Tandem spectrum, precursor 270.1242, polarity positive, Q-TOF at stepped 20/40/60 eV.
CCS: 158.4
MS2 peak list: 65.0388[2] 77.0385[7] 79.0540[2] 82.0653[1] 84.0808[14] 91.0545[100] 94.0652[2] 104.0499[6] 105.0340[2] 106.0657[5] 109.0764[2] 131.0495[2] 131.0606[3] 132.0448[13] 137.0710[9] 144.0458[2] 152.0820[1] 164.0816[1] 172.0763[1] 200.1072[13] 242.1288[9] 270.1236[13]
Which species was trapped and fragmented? [M+H-CH3OH]+
Which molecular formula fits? C16H19N3O3
Structural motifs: amide; methoxy; benzene ring; piperidine
Enter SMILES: COC(C(=O)N1CCCCC1c1ncon1)c1ccccc1
